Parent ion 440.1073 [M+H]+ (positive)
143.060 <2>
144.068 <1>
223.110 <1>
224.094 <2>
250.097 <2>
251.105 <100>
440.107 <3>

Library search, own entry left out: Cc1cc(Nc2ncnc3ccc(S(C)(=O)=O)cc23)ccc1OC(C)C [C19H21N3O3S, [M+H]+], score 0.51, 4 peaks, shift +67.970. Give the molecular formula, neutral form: C22H18FN3O4S. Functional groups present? methoxy; aniline nitrogen; sulfonamide; benzene ring; pyrimidine; aryl fluoride. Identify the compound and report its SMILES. COc1ccc(S(=O)(=O)Nc2ccc(-n3c(C)nc4ccccc4c3=O)cc2)cc1F. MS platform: Orbitrap ID-X. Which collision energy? NCE 45%.
